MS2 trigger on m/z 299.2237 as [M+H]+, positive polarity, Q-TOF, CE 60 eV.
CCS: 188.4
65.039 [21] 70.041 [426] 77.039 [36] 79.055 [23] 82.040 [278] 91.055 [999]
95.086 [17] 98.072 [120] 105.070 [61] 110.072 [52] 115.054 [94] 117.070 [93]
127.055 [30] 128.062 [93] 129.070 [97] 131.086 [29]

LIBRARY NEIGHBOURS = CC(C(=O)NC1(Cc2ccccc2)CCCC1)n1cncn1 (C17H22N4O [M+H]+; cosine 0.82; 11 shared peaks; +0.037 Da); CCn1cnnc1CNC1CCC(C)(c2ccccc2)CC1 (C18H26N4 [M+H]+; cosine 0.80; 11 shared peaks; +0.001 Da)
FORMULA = C18H26N4
PRECURSOR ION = C18H27N4+
DIAGNOSTIC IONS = 91.055 = benzyl/tropylium, 77.039 = phenyl
SMILES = C1CC(CNCc2cnnn2CC)CCC1c1ccccc1
NAME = [(1-ethyl-1H-1,2,3-triazol-5-yl)methyl][(4-phenylcyclohexyl)methyl]amine
